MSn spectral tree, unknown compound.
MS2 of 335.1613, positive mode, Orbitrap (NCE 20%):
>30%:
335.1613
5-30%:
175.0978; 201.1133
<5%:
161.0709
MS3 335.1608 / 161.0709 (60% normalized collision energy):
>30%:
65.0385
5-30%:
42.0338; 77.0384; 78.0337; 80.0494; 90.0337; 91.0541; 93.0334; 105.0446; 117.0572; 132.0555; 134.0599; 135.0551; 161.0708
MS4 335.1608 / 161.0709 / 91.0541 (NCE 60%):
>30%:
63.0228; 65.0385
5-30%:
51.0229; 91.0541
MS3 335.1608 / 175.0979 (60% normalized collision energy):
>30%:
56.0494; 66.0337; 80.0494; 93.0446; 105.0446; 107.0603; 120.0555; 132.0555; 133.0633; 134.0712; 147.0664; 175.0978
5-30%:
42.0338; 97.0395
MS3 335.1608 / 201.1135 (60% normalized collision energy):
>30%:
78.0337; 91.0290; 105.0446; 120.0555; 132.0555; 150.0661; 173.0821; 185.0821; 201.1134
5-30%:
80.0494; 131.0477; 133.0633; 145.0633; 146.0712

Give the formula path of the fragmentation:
C18H19N6O+, minus C9H10N4 gives C9H9N2O+
C18H19N6O+, minus C9H8N2O gives C9H11N4+
C18H19N6O+, minus C7H6N2O gives C11H13N4+
Adduct	[M+H]+
Formula	C18H18N6O
Smiles	Cc1cc2c(N3CCN(c4nc5ccccc5o4)CC3)nccn2n1
